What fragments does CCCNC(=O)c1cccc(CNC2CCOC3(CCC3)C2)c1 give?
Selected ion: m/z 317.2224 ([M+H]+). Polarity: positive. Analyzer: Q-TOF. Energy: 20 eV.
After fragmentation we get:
BIG PEAKS (over 30%): m/z 193.1339 [C11H17N2O+]	219.1494 [C13H19N2O+]	317.2227 [C19H29N2O2+]
MID-SIZE PEAKS (5 to 30%): m/z 95.0859 [C7H11+]	119.0493 [C8H7O+]	125.0964 [C8H13O+]	176.1074 [C11H14NO+]	194.1321	231.1493 [C14H19N2O+]	249.1599 [C14H21N2O2+]
Collision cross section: 188.9
